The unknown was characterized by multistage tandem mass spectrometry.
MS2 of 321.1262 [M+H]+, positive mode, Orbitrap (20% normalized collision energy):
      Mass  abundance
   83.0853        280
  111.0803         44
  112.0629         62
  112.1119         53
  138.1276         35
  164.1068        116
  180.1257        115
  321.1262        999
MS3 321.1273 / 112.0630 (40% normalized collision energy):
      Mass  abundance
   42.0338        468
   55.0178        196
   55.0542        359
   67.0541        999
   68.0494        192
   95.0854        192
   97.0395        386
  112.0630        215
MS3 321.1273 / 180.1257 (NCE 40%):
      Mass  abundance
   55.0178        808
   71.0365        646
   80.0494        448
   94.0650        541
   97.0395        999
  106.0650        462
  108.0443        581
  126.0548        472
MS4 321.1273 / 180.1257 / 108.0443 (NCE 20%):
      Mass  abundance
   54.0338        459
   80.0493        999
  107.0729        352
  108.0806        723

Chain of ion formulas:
C16H21N2O3S+, minus C11H13O2S gives C5H8N2O+
C16H21N2O3S+, minus C6H5O2S gives C10H16N2O+, minus C4H10N gives C6H6NO+
Anyone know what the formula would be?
C16H20N2O3S
Give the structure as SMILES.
Cc1c(C2CCCCC2)noc1NS(=O)(=O)c1ccccc1
